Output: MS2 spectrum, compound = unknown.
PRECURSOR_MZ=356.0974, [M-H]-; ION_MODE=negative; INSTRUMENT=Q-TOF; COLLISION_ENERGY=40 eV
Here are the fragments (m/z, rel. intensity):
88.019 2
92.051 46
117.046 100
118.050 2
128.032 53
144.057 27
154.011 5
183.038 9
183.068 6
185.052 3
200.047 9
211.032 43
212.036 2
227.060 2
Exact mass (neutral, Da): 357.1037
Product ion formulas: 211.032 C9H5F2N2O2-, 183.068 C10H7N4-, 183.038 C8H5F2N2O-, 154.011 C7H2F2NO-, 144.057 C8H6N3-, 128.032 C6H4F2N-, 92.051 C6H6N-
Formula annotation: C17H13F2N5O2
Please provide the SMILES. O=C(CNC(=O)c1cnn(-c2ccccc2)n1)Nc1ccc(F)c(F)c1
